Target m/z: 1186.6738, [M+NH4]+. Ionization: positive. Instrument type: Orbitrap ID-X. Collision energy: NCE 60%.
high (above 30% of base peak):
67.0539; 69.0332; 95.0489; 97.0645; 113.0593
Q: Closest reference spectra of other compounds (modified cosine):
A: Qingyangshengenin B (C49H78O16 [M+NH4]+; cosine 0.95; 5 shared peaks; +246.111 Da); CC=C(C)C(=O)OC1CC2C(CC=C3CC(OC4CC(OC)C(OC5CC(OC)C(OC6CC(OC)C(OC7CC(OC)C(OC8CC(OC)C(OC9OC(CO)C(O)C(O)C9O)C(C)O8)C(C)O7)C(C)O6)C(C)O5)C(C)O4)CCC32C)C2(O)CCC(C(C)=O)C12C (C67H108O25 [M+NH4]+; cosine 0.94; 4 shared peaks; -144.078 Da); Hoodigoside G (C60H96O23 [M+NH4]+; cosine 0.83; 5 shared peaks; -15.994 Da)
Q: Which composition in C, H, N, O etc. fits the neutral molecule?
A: C60H96O22
Q: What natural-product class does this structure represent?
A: Terpenoids; Steroids
Q: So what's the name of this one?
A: Hoodigoside I
Q: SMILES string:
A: CC=C(C)C(=O)OC1CC2C(CC=C3CC(OC4CC(OC)C(OC5CC(OC)C(OC6CC(OC)C(OC7CC(OC)C(OC8OC(CO)C(O)C(O)C8O)C(C)O7)C(C)O6)C(C)O5)C(C)O4)CCC32C)C2(O)CCC(C(C)=O)C12C
